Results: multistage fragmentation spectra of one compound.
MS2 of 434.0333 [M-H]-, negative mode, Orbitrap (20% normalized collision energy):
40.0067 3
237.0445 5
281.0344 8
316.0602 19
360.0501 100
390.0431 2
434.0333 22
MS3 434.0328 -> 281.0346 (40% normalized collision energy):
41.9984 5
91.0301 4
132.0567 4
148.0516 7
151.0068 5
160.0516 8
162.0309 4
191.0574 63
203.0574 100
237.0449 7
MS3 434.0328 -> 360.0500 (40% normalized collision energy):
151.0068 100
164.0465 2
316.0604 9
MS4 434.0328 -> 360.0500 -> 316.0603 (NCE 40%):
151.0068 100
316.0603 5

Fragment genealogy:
C17H13ClN5O5S- -(C7H4ClNO)-> C10H9N4O4S-
- What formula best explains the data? C17H14ClN5O5S
- Canonical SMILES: O=C(O)CCc1nc2c(=O)[nH]c(SCC(=O)Nc3cccc(Cl)c3)nc2[nH]c1=O
